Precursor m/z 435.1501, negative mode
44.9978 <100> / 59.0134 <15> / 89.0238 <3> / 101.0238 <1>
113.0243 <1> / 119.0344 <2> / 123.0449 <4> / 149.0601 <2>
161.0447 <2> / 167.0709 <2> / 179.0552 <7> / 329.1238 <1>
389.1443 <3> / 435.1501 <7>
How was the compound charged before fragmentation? [M+HCOO]-. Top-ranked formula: C17H26O10. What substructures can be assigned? ester; alcohol; glycoside. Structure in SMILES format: CC(=O)OC1(C)CCC2(O)C=COC(OC3OC(CO)C(O)C(O)C3O)C21. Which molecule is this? reptoside. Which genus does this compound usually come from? Ajuga. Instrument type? Orbitrap ID-X. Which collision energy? merged NCE 15/20/30/60.
